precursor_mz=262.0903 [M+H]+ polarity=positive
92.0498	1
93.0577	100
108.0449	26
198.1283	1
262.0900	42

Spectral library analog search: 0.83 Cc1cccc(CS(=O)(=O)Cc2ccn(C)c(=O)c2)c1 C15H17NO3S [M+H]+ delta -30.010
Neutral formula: C14H15NO2S
Formula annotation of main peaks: 93.0577 C6H7N+
Can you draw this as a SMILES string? Cc1ccc(C)c(S(=O)(=O)Cc2ccncc2)c1
Name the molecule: 4-[(2,5-dimethylbenzenesulfonyl)methyl]pyridine
Instrument: Bruker timsTOF Pro 2
Which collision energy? 20 eV
CCS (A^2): 164.0
